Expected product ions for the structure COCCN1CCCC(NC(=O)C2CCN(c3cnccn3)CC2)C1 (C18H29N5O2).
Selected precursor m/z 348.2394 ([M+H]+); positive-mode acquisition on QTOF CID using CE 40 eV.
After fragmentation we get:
82.0652 35 C5H8N+
84.0812 128 C5H10N+
88.0762 53 C4H10NO+
108.0563 182 C5H6N3+
110.0973 154 C7H12N+
114.0925 56 C6H12NO+
134.0718 28 C7H8N3+
142.1235 999 C8H16NO+
162.1035 161 C9H12N3+
172.0873 49 C10H10N3+
190.0978 185 C10H12N3O+
273.1705 62 C15H21N4O+
316.2146 29 C17H26N5O+
348.2391 75 C18H30N5O2+
Ion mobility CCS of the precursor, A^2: 185.2
